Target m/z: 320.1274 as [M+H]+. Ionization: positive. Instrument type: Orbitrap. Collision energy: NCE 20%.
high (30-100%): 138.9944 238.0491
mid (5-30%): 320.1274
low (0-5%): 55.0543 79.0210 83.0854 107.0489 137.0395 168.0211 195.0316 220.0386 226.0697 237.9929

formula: C15H18ClN5O
groups: amide; benzene ring; aryl chloride
smiles: O=C(NCc1nnnn1C1CCCCC1)c1ccccc1Cl
